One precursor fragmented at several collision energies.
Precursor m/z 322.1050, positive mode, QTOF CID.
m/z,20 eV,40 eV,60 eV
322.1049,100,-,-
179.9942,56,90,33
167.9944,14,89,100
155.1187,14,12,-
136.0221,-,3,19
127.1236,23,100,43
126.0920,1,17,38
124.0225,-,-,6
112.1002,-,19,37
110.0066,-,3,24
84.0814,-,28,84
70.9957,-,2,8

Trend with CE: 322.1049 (C15H20N3OS2+) dominant early, 167.9944 (C7H6NS2+) dominant late.
Q: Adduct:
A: [M+H]+
Q: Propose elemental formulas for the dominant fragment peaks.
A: 179.9942 C8H6NS2+, 167.9944 C7H6NS2+, 155.1187 C8H15N2O+, 136.0221 C7H6NS+, 127.1236 C7H15N2+, 126.0920 C7H12NO+, 112.1002 C6H12N2+, 110.0066 C5H4NS+
Q: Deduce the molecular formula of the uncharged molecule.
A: C15H19N3OS2
Q: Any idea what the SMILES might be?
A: CN1CCN(Cc2cnc(-c3cccs3)s2)C(C)(C)C1=O
